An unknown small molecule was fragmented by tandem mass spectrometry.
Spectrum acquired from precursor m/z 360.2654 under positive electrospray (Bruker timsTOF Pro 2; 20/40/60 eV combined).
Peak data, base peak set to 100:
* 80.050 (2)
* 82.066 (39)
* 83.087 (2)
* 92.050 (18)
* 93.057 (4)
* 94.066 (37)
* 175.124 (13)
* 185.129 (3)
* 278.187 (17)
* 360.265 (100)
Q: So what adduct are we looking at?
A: [M+H]+
Q: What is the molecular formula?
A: C21H33N3O2
Q: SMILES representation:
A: CCC(OC1CCCCC1)C(=O)NC1CCN(Cc2cccnc2)CC1
Q: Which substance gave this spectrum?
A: 2-(cyclohexyloxy)-N-{1-[(pyridin-3-yl)methyl]piperidin-4-yl}butanamide
